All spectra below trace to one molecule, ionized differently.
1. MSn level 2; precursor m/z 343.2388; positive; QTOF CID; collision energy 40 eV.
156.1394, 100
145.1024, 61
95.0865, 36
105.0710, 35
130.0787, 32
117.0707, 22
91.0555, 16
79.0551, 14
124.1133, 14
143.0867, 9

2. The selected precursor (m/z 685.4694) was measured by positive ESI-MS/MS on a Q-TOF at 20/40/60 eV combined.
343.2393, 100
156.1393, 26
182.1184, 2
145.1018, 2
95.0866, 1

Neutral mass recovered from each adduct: 342.2315 from 343.2388 as [M+H]+, 342.2311 from 685.4694 as [2M+H]+.
Which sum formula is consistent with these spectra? C21H30N2O2
MS2 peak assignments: from the [M+H]+ precursor, 156.1394 C9H18NO+, 145.1024 C11H13+, 130.0787 C10H10+, 105.0710 C8H9+, 95.0865 C7H11+
Give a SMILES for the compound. COCC1(C2CCC2)CN(C(=O)NC2CC(c3ccccc3C)C2)C1
